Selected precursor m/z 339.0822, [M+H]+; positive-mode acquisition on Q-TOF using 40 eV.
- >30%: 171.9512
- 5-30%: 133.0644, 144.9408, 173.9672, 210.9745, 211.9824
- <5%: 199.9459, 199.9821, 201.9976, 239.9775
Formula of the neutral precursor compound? C14H19BrN4O. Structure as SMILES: n1c(NC(C)C)ncc(Br)c1C(=O)N(CC=C)C1CC1.
